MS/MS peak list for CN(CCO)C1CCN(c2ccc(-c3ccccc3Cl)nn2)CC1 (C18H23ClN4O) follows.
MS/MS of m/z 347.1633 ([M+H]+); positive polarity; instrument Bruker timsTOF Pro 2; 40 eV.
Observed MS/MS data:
strong (>30%): 218.0483 272.0955
medium (5-30%): 189.0219 244.0641
weak (<5%): 191.0365
Ion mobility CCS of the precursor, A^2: 252.1
